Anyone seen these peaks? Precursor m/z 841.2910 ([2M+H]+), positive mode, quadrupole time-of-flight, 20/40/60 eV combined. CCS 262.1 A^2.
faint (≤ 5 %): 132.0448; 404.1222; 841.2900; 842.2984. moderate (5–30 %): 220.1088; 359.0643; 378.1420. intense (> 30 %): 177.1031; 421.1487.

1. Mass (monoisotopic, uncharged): 420.1409
2. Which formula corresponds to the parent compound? C20H19F3N4O3
3. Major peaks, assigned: 421.1487 C20H20F3N4O3+
4. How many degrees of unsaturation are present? 12
5. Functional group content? amide, urea, benzene ring, indole, trifluoromethyl
6. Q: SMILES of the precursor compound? C(=O)(Nc1cccc(CNC(=O)c2cc3c(OC(F)(F)F)cccc3[nH]2)c1)N(C)C
